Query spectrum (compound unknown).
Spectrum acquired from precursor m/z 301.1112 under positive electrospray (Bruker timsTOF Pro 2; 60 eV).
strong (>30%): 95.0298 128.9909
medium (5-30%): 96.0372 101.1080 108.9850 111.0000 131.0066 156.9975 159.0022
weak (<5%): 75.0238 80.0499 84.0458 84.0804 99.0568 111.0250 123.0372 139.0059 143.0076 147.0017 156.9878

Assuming [M+H]+, what neutral mass results? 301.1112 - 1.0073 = 300.1039 Da.
Of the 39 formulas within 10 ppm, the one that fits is C14H18ClFN2O2 (-0.5 ppm, RDBE 6).
Breaking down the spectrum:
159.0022 C7H5ClFO+, loss of C7H14N2O
131.0066 C6H5ClF+, loss of C8H14N2O2
128.9909 C6H3ClF+, loss of C8H16N2O2
111.0000 C6H4Cl+, loss of C8H15FN2O2
101.1080 C5H13N2+, loss of C9H6ClFO2
96.0372 C6H5F+, loss of C8H14ClN2O2
95.0298 C6H4F+, loss of C8H15ClN2O2
The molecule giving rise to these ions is O=C(CCOc1ccc(F)cc1Cl)N1CCCNCC1 (C14H18ClFN2O2).
